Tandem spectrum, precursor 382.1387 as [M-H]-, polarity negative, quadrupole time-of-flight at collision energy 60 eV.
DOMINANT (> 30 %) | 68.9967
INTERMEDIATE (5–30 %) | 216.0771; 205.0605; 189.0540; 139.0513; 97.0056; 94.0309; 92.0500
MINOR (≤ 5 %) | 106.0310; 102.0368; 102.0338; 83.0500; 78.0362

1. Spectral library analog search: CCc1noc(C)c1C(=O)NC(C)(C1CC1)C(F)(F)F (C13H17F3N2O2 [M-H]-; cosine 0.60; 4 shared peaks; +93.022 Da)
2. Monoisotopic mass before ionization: 383.1457
3. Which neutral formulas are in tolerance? C18H20F3N3O3 (+0.8 ppm), C12H21F3N7O2P (+3.5 ppm), C21H19F2N3O2 (+3.8 ppm), C13H26F4NO5P (-6.5 ppm); 100 CHNOPSFCl formulas within 10 ppm
4. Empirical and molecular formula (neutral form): C18H20F3N3O3
5. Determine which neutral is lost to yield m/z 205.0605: C10H11NO2
6. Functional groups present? amide; pyridine; furan; trifluoromethyl
7. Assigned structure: CC(C)C(NC(=O)C(F)(F)F)C(=O)N(Cc1cccnc1)Cc1ccco1
8. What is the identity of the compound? (2S)-N-[(furan-2-yl)methyl]-3-methyl-N-[(pyridin-3-yl)methyl]-2-(2,2,2-trifluoroacetamido)butanamide
